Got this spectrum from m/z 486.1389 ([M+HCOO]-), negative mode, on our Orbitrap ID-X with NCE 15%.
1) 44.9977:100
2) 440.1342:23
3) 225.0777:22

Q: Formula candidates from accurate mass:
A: C13H25Cl2N9O4 (+0.1 ppm), C22H18F3N5O2 (-1.3 ppm), C19H19F4N5O3 (-3.9 ppm); 113 CHNOPSFCl formulas within 5 ppm
Q: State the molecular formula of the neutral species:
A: C22H18F3N5O2
Q: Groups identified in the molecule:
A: amide; benzene ring; pyrazole; pyrimidine; trifluoromethyl
Q: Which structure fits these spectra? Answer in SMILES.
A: O=C(NCCn1ncc2c(=O)n(Cc3ccccc3)cnc21)c1ccccc1C(F)(F)F
